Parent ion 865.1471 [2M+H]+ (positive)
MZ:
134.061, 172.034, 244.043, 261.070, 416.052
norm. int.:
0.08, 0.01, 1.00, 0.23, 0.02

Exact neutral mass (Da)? 432.0711
From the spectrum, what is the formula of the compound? C21H18ClFN2O3S
Can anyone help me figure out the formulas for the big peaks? 134.061 C8H8NO+
Give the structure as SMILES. c1cc(CNC(=O)c2cccs2)ccc1C(=O)NC(CO)c1ccc(Cl)c(F)c1
Which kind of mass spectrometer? Bruker timsTOF Pro 2
Which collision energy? 60 eV
CCS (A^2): 278.7
